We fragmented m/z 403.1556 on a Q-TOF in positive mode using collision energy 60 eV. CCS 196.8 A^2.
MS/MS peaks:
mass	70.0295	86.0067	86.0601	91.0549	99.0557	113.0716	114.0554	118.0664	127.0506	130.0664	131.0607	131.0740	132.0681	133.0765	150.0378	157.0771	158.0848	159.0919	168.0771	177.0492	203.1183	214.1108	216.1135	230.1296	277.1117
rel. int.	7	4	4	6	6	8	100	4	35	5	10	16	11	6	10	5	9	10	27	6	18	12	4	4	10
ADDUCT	[M+H]+
NEUTRAL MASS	402.1474
PRECURSOR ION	C18H23N6O3S+
FRAGMENTS	277.1117 C13H17N4OS+; 127.0506 C5H7N2O2+; 114.0554 C5H8NO2+; 99.0557 C4H7N2O+; 91.0549 C7H7+; 86.0601 C4H8NO+; 86.0067 C3H4NS+; 70.0295 C3H4NO+
FORMULA	C18H22N6O3S
RDBE	11
GROUPS	amide, aniline nitrogen, urea, thioether, benzene ring, morpholine
SMILES	Cc1ccc(-n2c(SCC(=O)N3CCNC3=O)nnc2N2CCOCC2)cc1
NAME	1-(2-{[4-(4-methylphenyl)-5-(morpholin-4-yl)-4H-1,2,4-triazol-3-yl]sulfanyl}acetyl)imidazolidin-2-one
